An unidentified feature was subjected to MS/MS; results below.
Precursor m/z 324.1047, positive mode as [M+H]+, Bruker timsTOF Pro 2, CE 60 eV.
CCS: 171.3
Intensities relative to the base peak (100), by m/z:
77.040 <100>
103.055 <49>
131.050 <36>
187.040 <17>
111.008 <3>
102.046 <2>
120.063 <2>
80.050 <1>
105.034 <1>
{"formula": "C16H15F2NO4", "smiles": "O=C(c1ccc(Oc2ccccc2)o1)N1CC(F)(F)CC1CO", "name": "[4,4-difluoro-1-(5-phenoxyfuran-2-carbonyl)pyrrolidin-2-yl]methanol"}
